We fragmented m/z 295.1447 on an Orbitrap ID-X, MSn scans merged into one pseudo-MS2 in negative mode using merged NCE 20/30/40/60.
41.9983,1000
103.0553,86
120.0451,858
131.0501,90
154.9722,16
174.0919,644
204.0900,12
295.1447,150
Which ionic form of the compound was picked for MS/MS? [M-H]-
Candidate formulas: C8H18F2N8O2 (-0.3 ppm), C18H20N2O2 (-1.7 ppm), C12H26Cl2N4 (-5.0 ppm); 12 CHNOPSFCl formulas within 5 ppm
Chemical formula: C18H20N2O2
Give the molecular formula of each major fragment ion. 174.0919 C11H12NO-, 131.0501 C9H7O-, 120.0451 C7H6NO-, 103.0553 C8H7-, 41.9983 CNO-
Structural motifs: amide, benzene ring
What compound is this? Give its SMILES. CCNC(=O)C(Cc1ccccc1)NC(=O)c1ccccc1
